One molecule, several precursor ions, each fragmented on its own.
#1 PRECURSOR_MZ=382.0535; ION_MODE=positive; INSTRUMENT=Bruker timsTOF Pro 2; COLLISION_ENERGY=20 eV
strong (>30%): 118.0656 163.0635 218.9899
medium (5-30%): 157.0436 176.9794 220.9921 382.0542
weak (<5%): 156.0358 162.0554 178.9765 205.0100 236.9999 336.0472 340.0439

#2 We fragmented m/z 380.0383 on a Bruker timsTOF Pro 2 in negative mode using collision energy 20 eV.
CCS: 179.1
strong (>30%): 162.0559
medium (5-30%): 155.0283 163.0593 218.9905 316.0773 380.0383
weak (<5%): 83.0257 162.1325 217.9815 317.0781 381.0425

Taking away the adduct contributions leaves 381.0462 from 382.0535 as [M+H]+; 381.0456 from 380.0383 as [M-H]-.
Formula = C15H15N3O5S2
Fragments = from the [M-H]- precursor, 218.9905 C6H7N2O3S2-; 162.0559 C9H8NO2-; 155.0283 C6H7N2OS-
Smiles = c1cccc2c1CC(C(=O)O)N2S(=O)(=O)c1sc(NC(C)=O)nc1C
Name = 1-[(2-acetamido-4-methyl-1,3-thiazol-5-yl)sulfonyl]-2,3-dihydro-1H-indole-2-carboxylic acid
